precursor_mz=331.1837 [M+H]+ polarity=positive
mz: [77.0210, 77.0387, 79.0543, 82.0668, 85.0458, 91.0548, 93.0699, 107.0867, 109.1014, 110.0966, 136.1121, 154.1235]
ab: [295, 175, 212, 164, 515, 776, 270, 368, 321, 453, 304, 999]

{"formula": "C16H24F2N2O3", "fragments": "154.1235 C9H16NO+, 110.0966 C7H12N+, 85.0458 C5H6F+", "rdbe": "5", "groups": "amide; piperidine", "name": "(2R,5S)-5-{1-[2-(3,3-difluorocyclobutyl)acetyl]piperidin-4-yl}oxolane-2-carboxamide", "smiles": "NC(=O)C1CCC(C2CCN(C(=O)CC3CC(F)(F)C3)CC2)O1", "instrument": "Bruker timsTOF Pro 2", "collision_energy": "60 eV"}
